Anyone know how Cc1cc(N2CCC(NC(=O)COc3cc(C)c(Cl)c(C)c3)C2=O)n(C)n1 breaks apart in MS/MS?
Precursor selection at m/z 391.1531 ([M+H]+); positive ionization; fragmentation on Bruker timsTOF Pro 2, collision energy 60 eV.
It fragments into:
|mass|I %|
|---|---|
|83.0607|3.4|
|95.0608|5.8|
|96.0685|5.7|
|97.0764|3.4|
|110.0717|4.5|
|124.0874|100.0|
|138.0672|16.9|
|139.0317|4.0|
|150.1035|12.7|
|165.1142|7.4|
|178.0990|7.1|
|193.1096|47.2|
Collision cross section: 204.0
